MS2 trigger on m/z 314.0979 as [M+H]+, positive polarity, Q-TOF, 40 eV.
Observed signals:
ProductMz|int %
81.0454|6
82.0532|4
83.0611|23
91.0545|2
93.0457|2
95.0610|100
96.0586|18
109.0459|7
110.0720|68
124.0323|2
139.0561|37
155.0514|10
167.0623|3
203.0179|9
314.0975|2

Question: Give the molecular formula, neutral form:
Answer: C13H16FN3O3S
Question: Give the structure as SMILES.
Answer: Fc1c(OC)ccc(S(=O)(=O)NCc2ccnn2C)c1C
